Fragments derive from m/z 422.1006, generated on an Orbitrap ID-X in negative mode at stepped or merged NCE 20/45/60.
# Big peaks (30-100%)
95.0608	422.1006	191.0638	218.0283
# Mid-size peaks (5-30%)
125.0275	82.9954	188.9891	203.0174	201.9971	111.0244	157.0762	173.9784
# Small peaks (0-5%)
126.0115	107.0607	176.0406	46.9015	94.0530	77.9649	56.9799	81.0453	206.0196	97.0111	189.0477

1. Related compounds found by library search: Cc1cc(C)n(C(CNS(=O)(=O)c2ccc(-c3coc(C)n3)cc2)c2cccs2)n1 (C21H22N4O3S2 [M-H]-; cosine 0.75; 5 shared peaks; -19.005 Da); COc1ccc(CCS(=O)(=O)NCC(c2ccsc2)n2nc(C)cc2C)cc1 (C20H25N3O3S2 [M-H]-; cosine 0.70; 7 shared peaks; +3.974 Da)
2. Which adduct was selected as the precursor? [M-H]-
3. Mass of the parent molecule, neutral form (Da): 423.1087
4. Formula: C19H22FN3O3S2
5. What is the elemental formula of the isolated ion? C19H21FN3O3S2-
6. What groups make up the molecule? sulfonamide, benzene ring, thiophene, pyrazole, aryl fluoride
7. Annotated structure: CCOc1ccc(S(=O)(=O)NCC(c2ccsc2)n2nc(C)cc2C)cc1F
